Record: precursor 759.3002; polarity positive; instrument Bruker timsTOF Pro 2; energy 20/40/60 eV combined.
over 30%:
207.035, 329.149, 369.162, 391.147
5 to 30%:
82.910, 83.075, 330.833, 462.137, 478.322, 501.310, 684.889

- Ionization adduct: [2M+Na]+
- What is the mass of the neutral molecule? 368.1548
- Which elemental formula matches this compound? C18H22F2N2O4
- Degree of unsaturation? 8
- Functional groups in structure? amide, methoxy, benzene ring, pyrrolidine
- Annotation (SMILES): N1(C(=O)c2ccccc2OC(F)F)CCCC1C(=O)N1CC(C)(OC)C1
